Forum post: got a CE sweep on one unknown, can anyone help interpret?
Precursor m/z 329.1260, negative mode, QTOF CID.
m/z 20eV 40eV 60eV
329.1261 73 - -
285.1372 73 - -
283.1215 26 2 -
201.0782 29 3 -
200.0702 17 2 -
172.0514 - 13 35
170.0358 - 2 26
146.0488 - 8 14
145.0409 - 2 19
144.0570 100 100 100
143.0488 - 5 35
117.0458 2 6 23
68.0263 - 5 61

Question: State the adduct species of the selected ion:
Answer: [M-H]-
Question: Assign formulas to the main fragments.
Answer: 285.1372 C15H17N4O2-; 283.1215 C15H15N4O2-; 201.0782 C10H9N4O-; 172.0514 C9H6N3O-; 170.0358 C9H4N3O-; 144.0570 C8H6N3-; 68.0263 C2H2N3-
Question: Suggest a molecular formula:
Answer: C16H18N4O4
Question: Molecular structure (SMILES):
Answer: O=C(O)CN(C(=O)c1ccc(-n2cncn2)cc1)C1CCOCC1
